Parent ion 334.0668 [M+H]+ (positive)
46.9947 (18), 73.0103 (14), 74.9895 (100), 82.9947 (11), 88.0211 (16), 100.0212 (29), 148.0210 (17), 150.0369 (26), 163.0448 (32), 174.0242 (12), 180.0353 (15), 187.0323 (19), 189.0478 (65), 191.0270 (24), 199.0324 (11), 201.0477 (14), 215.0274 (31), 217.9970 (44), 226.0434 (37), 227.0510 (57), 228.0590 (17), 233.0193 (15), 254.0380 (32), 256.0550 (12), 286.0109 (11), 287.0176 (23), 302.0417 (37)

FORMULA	C15H15N3O2S2
SMILES	COC(=O)c1c(SC)nn(-c2nc3c(C)cccc3s2)c1C
INSTRUMENT	Orbitrap ID-X
COLLISION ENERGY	60% (normalized)
